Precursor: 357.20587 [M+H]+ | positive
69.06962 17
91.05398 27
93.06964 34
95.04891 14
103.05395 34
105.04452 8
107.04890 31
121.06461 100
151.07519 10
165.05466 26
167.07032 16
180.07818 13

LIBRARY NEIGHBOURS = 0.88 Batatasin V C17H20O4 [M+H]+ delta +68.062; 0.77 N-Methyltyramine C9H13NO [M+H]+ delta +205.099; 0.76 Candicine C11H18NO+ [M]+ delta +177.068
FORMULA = C22H28O4
FRAGMENTS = 121.06461 C8H9O+, 103.05395 C8H7+, 93.06964 C7H9+
CLASS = Phenylpropanoids and polyketides / Stilbenes
SMILES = c1cc(OCC=C(C)C)ccc1CCc1cc(OC)c(OC)c(OC)c1
INSTRUMENT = Orbitrap ID-X
COLLISION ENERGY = 60% (normalized)
